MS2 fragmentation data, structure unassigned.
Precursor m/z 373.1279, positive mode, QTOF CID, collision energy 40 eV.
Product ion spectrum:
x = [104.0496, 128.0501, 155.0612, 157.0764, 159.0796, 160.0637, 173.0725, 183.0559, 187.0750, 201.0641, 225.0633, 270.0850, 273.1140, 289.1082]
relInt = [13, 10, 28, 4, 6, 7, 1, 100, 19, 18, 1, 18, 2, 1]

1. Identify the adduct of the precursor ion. [M+H]+
2. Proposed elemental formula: C19H15F3N4O
3. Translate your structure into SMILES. O=C(Nc1ccccc1NCC(F)(F)F)c1cnc(-c2ccccc2)nc1
4. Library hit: 2-phenyl-N-{2-[(2,2,2-trifluoroethyl)amino]phenyl}pyrimidine-5-carboxamide
